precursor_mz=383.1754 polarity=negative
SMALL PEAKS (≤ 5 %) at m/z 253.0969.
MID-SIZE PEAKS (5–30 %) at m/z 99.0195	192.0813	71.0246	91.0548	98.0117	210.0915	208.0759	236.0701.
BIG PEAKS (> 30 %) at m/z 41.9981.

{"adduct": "[M-H]-", "formula": "C25H24N2O2", "fragments": "192.0813 C14H10N-; 99.0195 C3H3N2O2-; 91.0548 C7H7-; 71.0246 C2H3N2O-; 41.9981 CNO-", "groups": "amide, benzene ring", "smiles": "O=C(CNC(=O)c1ccc(-c2ccccc2)cc1)NC1CCCc2ccccc21", "instrument": "Orbitrap ID-X", "collision_energy": "NCE 60%"}
